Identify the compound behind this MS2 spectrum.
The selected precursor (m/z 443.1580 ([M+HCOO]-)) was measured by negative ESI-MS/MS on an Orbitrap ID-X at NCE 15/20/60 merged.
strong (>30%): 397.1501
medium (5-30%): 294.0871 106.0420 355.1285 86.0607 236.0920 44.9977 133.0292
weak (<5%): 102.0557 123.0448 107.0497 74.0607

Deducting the [M+HCOO]- adduct from the precursor gives 443.1580 - 44.9982 = 398.1598 Da.
57 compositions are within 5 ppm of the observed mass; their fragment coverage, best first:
C17H23FN4O6 -0.9 ppm, 100%
C13H19F5N8O -1.0 ppm, 100%
C20H22N4O5 +2.0 ppm, 100%
C15H23ClF4N6 -2.7 ppm, 100%
Rather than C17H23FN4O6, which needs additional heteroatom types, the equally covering C20H22N4O5 is selected (+2.0 ppm, RDBE 12).
With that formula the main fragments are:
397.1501 C20H21N4O5-, loss of formic acid from the adduct (CH2O2)
294.0871 C16H12N3O3-, loss of C5H11NO4
236.0920 C12H14NO4-, loss of C9H9N3O3
133.0292 C8H5O2-, loss of C13H18N4O5
102.0557 C4H8NO2-, loss of C17H15N3O5
86.0607 C4H8NO-, loss of C17H15N3O6
44.9977 CHO2-, loss of C20H22N4O5
Final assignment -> Camostat Mesilate, C20H22N4O5, CN(C)C(=O)COC(=O)Cc1ccc(OC(=O)c2ccc(N=C(N)N)cc2)cc1
Chemotaxonomic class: Phenylpropanoids and polyketides / Depsides and depsidones
